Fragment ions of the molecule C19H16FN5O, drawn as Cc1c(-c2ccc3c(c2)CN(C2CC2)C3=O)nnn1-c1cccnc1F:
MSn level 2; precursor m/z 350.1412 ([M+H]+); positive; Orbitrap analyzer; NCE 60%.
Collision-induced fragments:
#Product m/z	intensity	Ion
41.0385	224	C3H5+
115.0541	182
130.0649	889	C9H8N+
131.0728	462
142.0650	255	C10H8N+
149.0511	173
158.0598	455	C10H8NO+
173.0837	206
185.0709	785
223.0668	260
224.0748	379
225.0819	306
225.1029	625
226.1109	256
236.0748	279
237.0826	617
238.0780	202	C14H9FN3+
252.0936	999	C15H11FN3+
280.0888	408	C16H11FN3O+
281.0966	282
